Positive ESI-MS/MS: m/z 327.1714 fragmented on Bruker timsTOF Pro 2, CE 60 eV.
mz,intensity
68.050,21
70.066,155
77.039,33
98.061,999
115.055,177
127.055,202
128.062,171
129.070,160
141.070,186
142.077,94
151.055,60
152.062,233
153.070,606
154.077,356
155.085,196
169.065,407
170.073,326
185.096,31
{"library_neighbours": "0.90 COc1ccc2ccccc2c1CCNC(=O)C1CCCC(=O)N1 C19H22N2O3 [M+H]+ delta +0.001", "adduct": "[M+H]+", "formula": "C19H22N2O3", "precursor_ion": "C19H23N2O3+", "smiles": "N(CCc1c(OC)ccc2ccccc12)C(=O)C1CCC(=O)N1C"}
